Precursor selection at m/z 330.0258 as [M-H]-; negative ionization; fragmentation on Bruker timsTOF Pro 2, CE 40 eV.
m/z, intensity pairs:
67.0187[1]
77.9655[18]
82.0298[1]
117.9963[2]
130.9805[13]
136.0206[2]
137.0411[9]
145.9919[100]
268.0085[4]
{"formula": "C13H11F2NO5S", "smiles": "O=C(O)CC(NS(=O)(=O)c1ccoc1)c1ccc(F)cc1F"}
